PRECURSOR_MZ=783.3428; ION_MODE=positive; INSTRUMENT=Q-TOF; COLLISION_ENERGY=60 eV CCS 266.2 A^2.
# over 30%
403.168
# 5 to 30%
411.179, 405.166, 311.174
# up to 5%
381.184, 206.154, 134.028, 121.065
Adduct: [2M+Na]+
Neutral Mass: 380.1770
Formula: C19H28N2O4S
Name: 2-{3-[2-(4-methoxyphenyl)azepan-1-yl]-3-oxopropyl}-1lambda6,2-thiazolidine-1,1-dione
Smiles: COc1ccc(C2CCCCCN2C(=O)CCN2CCCS2(=O)=O)cc1
